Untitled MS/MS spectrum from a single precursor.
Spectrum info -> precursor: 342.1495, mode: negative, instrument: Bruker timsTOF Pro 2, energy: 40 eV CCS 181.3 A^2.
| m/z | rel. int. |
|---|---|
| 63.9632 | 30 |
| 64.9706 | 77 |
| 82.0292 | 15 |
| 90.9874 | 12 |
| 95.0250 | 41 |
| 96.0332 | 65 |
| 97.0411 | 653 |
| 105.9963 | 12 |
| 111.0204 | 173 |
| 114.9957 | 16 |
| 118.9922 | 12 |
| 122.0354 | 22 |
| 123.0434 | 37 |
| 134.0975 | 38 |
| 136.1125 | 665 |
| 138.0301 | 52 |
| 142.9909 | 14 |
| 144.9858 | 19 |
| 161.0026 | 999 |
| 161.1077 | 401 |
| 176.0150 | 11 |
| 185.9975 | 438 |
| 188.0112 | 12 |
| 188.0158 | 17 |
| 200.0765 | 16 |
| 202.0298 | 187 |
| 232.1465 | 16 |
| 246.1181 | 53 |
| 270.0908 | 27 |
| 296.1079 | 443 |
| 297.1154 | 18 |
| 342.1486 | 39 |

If [M-H]- is correct, the neutral compound is 342.1495 + 1.0073 = 343.1568 Da.
Got 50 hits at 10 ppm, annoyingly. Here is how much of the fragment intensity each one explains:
C15H25N3O4S +0.6 ppm, 95%
C18H22ClN5 +1.2 ppm, 90%
C15H23ClFN5O -2.2 ppm, 93%
C13H27FNO6P +2.3 ppm, 88%
C16H26NO5P +5.6 ppm, 91%
The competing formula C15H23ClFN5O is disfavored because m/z 64.9706, explained by C15H25N3O4S as HO2S-, is not a subformula ion of it.
C15H25N3O4S was retained as the molecular formula: +0.6 ppm, RDBE 5, best fragment agreement.
Fragment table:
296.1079 C13H18N3O3S-, loss of ethanol (C2H6O)
185.9975 C5H4N3O3S-, loss of C10H20O
161.0026 C4H5N2O3S-, loss of C11H19NO
136.1125 C9H14N-, loss of C6H10N2O4S
97.0411 C4H5N2O-, loss of C11H19NO3S
96.0332 C4H4N2O-, loss of C11H20NO3S
64.9706 HO2S-, loss of C15H23N3O2
Substructure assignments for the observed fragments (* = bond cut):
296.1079 *C1CC(NS(=O)(=O)c2c(N)noc2C)C12CCCCC2
185.9975 *C(*)NS(=O)(=O)c1c(N)noc1C
161.0026 *S(=O)(=O)c1c(N)noc1C
136.1125 *NC1CC(*)C12CCCCC2
Everything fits CCOC1CC(NS(=O)(=O)c2c(N)noc2C)C12CCCCC2, a C15H25N3O4S molecule.
